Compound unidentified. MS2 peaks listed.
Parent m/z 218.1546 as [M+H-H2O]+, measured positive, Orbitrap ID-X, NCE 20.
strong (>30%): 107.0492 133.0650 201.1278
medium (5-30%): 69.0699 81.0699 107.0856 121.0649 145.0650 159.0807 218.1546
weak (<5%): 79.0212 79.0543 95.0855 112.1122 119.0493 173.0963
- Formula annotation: C14H21NO2
- Ring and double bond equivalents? 5
- Compound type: Alcohols and polyols
- Detected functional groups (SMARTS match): phenol, alcohol, primary amine, benzene ring
- Which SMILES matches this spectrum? NCC(c1ccc(O)cc1)C1(O)CCCCC1
